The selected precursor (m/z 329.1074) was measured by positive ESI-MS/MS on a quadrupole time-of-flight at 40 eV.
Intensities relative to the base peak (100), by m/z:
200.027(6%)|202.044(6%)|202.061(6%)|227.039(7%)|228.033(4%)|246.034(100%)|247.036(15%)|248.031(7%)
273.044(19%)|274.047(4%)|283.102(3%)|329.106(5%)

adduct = [M+H]+
formula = C16H16N4O2S
smiles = CCC(C)n1ncc2c(C(=O)O)cc(C=Cc3cncs3)nc21
